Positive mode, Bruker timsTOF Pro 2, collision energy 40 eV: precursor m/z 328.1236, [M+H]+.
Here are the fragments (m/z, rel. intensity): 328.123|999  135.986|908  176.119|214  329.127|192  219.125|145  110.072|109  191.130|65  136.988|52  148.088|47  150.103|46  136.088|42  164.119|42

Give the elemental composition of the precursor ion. C16H18N5OS+
Fragment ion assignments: 219.125 C11H15N4O+, 176.119 C10H14N3+, 135.986 C6H2NOS+
What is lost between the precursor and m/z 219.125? C5H3NS
Elemental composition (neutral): C16H17N5OS
Structure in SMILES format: N#Cc1ccsc1C(=O)N1CCC(c2nnc3n2CCC3)CC1
